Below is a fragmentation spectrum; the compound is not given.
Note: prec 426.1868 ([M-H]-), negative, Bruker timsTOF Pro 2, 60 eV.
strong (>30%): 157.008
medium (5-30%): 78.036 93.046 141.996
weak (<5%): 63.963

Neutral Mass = 427.1930
Precursor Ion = C23H28N3O3S-
Fragments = 157.008 C5H5N2O2S-, 141.996 C5H4NO2S-, 78.036 C5H4N-
Formula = C23H29N3O3S
Rdbe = 11
Groups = amide, sulfonamide, benzene ring, pyridine, piperidine
Smiles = CC(NC(=O)C1CCN(S(=O)(=O)c2cccnc2)CC1)c1ccc2c(c1)CCCC2
